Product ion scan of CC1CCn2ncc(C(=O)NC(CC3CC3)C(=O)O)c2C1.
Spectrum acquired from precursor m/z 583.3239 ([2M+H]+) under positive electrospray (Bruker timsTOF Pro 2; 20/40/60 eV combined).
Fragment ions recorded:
137.1083 50 / 163.0871 562 / 246.1614 53
292.1663 999
Ion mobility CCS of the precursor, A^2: 242.1
